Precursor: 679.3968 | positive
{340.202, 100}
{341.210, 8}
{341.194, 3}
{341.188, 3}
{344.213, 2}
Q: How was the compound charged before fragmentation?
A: [2M+H]+
Q: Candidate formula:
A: C20H25N3O2
Q: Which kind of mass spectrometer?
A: Bruker timsTOF Pro 2
Q: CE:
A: 20 eV
Q: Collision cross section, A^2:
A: 280.4
